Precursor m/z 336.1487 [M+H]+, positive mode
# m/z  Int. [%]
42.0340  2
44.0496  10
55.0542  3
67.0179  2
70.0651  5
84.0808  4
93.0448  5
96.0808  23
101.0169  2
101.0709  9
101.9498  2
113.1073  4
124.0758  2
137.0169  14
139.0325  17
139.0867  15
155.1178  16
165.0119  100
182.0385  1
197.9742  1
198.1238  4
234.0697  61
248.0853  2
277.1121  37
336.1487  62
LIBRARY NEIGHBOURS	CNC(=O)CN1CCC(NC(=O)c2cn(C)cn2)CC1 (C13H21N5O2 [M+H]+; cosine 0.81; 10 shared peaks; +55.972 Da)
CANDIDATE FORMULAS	C15H21N5O2S (-0.5 ppm), C15H18F5N3 (-2.0 ppm), C23H17N3 (-2.5 ppm), C9H24Cl2FN7O (+3.2 ppm), C17H22ClN3O2 (+4.1 ppm); 23 CHNOPSFCl formulas within 5 ppm
FORMULA	C15H21N5O2S
FRAGMENTS	277.1121 C13H17N4OS+; 234.0697 C11H12N3OS+; 165.0119 C7H5N2OS+; 139.0325 C6H7N2S+; 96.0808 C6H10N+
GROUPS	amide, tertiary amine, piperidine, imidazole, thiazole
SMILES	CNC(=O)CN1CCC(NC(=O)c2sc3nccn3c2C)CC1
INSTRUMENT	Orbitrap ID-X
COLLISION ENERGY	merged NCE 20/30/60
